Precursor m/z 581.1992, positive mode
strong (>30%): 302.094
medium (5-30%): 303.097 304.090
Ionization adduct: [2M+Na]+
What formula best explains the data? C13H17N3O2S
Instrument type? Bruker timsTOF Pro 2
Collision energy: 20 eV
Collision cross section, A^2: 240.8
